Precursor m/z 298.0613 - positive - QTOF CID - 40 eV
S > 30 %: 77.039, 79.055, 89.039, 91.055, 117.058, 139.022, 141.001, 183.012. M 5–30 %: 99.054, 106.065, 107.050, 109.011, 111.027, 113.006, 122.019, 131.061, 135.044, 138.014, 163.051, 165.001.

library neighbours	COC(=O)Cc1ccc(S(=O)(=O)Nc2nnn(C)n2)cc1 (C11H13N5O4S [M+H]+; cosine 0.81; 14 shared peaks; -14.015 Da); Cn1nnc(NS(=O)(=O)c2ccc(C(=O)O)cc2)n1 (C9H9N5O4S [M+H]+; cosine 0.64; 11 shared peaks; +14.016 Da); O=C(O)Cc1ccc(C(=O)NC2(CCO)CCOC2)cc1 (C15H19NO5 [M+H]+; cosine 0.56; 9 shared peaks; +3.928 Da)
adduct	[M+H]+
candidate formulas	C10H11N5O4S (+2.9 ppm), C15H8FN3O3 (-3.2 ppm), C7H15ClF3N3O2S (+4.9 ppm), C12H12ClN3O4 (+8.0 ppm), C11H12N3O5P (+8.6 ppm); 49 CHNOPSFCl formulas within 10 ppm
formula	C10H11N5O4S
fragments	183.012 C8H7O3S+, 141.001 C6H5O2S+, 139.022 C7H7OS+, 135.044 C8H7O2+, 91.055 C7H7+, 89.039 C7H5+, 79.055 C6H7+, 77.039 C6H5+
smiles	c1cc(CC(=O)O)ccc1S(=O)(=O)Nc1nnn(C)n1
